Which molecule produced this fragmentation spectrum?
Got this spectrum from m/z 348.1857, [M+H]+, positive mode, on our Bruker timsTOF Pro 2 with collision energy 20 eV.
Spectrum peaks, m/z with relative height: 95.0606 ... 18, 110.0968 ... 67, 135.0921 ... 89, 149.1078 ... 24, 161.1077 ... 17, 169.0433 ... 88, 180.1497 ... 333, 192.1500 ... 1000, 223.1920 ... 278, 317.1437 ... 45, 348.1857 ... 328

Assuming [M+H]+, what neutral mass results? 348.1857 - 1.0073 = 347.1784 Da.
formula_candidates=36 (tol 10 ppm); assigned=C17H25N5OS; error=+1.3 ppm; rdbe=8
Peak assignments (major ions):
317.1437 C16H21N4OS+, loss of methylamine (CH5N)
223.1920 C12H23N4+, loss of C5H3NOS
192.1500 C11H18N3+, loss of C6H8N2OS
180.1497 C10H18N3+, loss of C7H8N2OS
169.0433 C7H9N2OS+, loss of C10H17N3
135.0921 C8H11N2+, loss of C9H15N3OS
110.0968 C7H12N+, loss of C10H14N4OS
The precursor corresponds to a C17H25N5OS species with structure N(C(=O)N(C)CC1CCCN(C)C1c1cnn(C)c1)c1ccsc1.
